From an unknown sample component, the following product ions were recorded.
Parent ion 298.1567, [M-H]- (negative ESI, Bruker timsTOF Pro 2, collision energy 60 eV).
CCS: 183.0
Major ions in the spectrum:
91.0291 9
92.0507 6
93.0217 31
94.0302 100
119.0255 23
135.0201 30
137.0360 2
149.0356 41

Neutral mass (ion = [M-H]-): 298.1567 + 1.0073 = 299.1640 Da.
Taking C17H21N3O2 from the 22 candidates at 10 ppm (+2.0 ppm error, RDBE 9).
What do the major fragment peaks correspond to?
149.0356 C7H5N2O2-, loss of C10H15N
135.0201 C6H3N2O2-, loss of C11H17N
119.0255 C6H3N2O-, loss of C11H17NO
94.0302 C5H4NO-, loss of C12H16N2O
93.0217 C5H3NO-, loss of C12H17N2O
For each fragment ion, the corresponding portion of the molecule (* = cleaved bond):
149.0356 *CNC(=O)c1ccc(O)nc1
135.0201 *NC(=O)c1ccc(O)nc1
119.0255 *NC(=O)c1ccc(*)nc1
94.0302 *c1ccc(O)nc1
Confirmed: CC(C)C(CNC(=O)c1ccc(O)nc1)Nc1ccccc1 (C17H21N3O2).
